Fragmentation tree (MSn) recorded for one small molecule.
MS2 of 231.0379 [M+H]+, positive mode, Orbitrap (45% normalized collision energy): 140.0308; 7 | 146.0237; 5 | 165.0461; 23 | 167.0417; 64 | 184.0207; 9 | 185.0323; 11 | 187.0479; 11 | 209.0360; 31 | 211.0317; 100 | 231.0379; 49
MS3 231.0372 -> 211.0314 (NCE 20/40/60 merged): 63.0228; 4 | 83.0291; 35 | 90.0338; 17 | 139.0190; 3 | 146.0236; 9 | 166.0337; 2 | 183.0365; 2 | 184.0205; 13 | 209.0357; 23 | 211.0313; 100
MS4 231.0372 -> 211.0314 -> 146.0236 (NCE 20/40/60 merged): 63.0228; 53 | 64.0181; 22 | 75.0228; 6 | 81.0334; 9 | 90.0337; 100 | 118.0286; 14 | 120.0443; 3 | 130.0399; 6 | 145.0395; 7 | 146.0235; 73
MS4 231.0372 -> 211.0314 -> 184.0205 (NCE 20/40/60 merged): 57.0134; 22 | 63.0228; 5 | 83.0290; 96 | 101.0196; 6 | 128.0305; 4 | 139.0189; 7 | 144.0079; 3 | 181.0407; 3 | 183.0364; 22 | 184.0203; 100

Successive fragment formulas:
C9H6F3N2O2+ -(FH)-> C9H5F2N2O2+ -(CHF2N)-> C8H4NO2+
C9H6F3N2O2+ -(FH)-> C9H5F2N2O2+ -(CHN)-> C8H4F2NO2+
Q: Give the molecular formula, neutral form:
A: C9H5F3N2O2
Q: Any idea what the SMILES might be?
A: [nH]1c(C(F)(F)F)nc2ccc(C(=O)O)cc12
